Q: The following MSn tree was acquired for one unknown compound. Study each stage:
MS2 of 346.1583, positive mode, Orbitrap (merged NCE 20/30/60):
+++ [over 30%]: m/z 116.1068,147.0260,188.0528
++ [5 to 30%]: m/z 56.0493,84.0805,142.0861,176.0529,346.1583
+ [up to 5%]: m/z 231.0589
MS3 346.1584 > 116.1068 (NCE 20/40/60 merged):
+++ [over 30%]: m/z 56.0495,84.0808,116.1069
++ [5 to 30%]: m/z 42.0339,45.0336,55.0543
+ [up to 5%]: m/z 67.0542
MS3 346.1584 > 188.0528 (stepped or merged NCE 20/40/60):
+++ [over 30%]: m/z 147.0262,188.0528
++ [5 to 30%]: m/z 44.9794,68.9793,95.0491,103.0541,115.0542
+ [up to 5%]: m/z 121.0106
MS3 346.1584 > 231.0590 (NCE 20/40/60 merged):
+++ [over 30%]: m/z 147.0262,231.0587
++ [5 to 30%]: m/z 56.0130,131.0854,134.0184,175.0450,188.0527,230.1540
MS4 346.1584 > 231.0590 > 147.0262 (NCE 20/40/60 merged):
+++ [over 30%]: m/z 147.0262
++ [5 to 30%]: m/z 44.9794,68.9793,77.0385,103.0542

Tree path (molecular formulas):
C18H24N3O2S+ -(C12H10N2OS)-> C6H14NO+
C18H24N3O2S+ -(C7H14N2O2)-> C11H10NS+
C18H24N3O2S+ -(C6H13NO)-> C12H11N2OS+
By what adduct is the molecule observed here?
[M+H]+
Neutral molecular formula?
C18H23N3O2S
Deduced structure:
COCC1CCN(C(=O)NCc2ccc(-c3csc(C)n3)cc2)C1
